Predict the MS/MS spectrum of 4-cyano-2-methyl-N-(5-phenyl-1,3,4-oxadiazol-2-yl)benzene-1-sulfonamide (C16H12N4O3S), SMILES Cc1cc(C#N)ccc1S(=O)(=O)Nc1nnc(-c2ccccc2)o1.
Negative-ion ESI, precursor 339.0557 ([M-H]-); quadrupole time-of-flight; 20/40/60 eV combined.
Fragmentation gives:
339.0555 100 C16H11N4O3S-
220.0189 54 C9H6N3O2S-
180.0126 53 C8H6NO2S-
116.0505 48 C8H6N-
132.0456 18
156.0571 10
275.0936 5
CCS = 177.4
